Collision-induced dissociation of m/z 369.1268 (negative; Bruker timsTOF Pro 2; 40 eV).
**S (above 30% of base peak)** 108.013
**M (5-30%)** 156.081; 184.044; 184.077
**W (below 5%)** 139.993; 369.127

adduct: [M-H]-
neutral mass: 370.1351
precursor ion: C20H21N2O3S-
fragments: 184.077 C12H10NO-, 156.081 C11H10N-, 108.013 C2H6NO2S-
formula: C20H22N2O3S
rdbe: 11
groups: amide, sulfonamide, benzene ring
name: N-{1H,1aH,2H,3H,7bH-cyclopropa[a]naphthalen-1-yl}-3-(dimethylsulfamoyl)benzamide
smiles: c1(S(=O)(=O)N(C)C)cccc(C(=O)NC2C3CCc4ccccc4C32)c1
